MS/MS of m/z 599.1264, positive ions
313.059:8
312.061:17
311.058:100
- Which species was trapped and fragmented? [2M+Na]+
- Which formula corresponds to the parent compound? C13H12N4O2S
- Instrument: Bruker timsTOF Pro 2
- Collision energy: 40 eV
- Collision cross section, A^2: 237.3
